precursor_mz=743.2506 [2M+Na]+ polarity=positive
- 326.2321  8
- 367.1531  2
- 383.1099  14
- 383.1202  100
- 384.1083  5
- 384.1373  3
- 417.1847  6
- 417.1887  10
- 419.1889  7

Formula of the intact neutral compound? C16H19F3N2O4
Instrument: Bruker timsTOF Pro 2
CE: 20 eV
